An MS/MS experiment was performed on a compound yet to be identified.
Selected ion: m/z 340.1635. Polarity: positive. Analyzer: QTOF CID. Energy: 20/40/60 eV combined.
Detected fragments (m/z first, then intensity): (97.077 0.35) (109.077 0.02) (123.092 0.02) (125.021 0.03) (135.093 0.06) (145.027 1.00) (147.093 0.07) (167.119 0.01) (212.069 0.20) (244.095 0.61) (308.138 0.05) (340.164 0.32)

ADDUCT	[M+H]+
NEUTRAL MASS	339.1558
PRECURSOR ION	C17H21F3N3O+
FRAGMENTS	244.095 C12H13F3NO+, 145.027 C7H4F3+, 97.077 C5H9N2+
FORMULA	C17H20F3N3O
RDBE	8
GROUPS	methoxy, tertiary amine, benzene ring, pyrrolidine, imidazole, aryl fluoride
SMILES	COC1CC(c2nc(C)c(C)[nH]2)N(Cc2cc(F)c(F)cc2F)C1
